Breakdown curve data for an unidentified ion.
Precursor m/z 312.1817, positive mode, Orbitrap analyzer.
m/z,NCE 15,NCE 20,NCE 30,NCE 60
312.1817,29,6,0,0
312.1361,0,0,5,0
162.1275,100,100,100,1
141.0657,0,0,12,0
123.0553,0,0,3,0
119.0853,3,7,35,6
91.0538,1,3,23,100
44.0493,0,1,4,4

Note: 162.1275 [C11H16N+] is the top peak at low CE, replaced by 91.0538 [C7H7+] once the energy is high.
Adduct: [M+H]+
Fragments: 162.1275 C11H16N+, 119.0853 C9H11+, 91.0538 C7H7+
Formula: C17H21N5O
Smiles: CC(CN(C)Cc1nnc2c(=O)n(C)ccn12)c1ccccc1
